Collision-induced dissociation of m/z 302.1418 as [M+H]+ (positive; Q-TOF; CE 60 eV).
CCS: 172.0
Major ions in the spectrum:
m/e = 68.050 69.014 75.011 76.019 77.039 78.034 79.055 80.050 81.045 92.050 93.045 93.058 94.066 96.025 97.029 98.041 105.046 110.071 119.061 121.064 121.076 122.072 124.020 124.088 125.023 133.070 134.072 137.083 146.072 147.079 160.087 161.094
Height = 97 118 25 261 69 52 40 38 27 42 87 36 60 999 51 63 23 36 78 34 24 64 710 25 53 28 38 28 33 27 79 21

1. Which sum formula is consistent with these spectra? C15H16FN5O
2. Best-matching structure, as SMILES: O=C(NCc1nnc(C2CC2)n1C1CC1)c1ccncc1F
